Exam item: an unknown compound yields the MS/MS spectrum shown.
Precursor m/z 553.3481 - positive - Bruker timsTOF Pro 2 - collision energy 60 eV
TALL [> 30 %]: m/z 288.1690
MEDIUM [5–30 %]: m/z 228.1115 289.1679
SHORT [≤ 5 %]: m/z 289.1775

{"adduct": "[2M+Na]+", "formula": "C14H23N3O2", "smiles": "CCCOC1(CNC(=O)c2cc[nH]n2)CCCCC1"}
